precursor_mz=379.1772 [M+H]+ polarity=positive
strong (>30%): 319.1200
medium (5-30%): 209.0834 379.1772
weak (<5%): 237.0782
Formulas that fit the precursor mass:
C18H23FN4O4 (-1.1 ppm), C17H31Cl2F3O (-1.3 ppm), C21H22N4O3 (+1.9 ppm), C12H27N8O2PS (-4.2 ppm); 45 CHNOPSFCl formulas within 5 ppm
What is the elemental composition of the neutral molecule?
C18H23FN4O4
Name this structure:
5-fluoro-6-methyl-2-(4-{5-[(propan-2-yloxy)methyl]furan-2-carbonyl}piperazin-1-yl)-3,4-dihydropyrimidin-4-one
Propose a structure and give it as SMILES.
Cc1nc(N2CCN(C(=O)c3ccc(COC(C)C)o3)CC2)[nH]c(=O)c1F
Instrument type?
Orbitrap ID-X
Which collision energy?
NCE 15%
